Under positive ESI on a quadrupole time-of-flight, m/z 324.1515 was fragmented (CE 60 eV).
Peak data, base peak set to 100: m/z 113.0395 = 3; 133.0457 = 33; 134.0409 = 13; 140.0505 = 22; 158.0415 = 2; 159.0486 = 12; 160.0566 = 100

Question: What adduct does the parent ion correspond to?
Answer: [M+H]+
Question: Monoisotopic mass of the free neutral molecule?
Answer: 323.1434
Question: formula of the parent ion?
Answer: C19H19FN3O+
Question: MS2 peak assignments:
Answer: 160.0566 C10H7FN+; 159.0486 C10H6FN+
Question: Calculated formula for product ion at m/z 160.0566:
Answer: C10H7FN+
Question: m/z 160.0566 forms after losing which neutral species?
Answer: C9H12N2O
Question: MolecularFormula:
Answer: C19H18FN3O
Question: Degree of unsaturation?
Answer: 12
Question: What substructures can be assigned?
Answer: amide; secondary amine; benzene ring; pyridine; aryl fluoride
Question: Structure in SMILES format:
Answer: c12cccnc1c(CNCCc1cccc(C(N)=O)c1)cc(F)c2
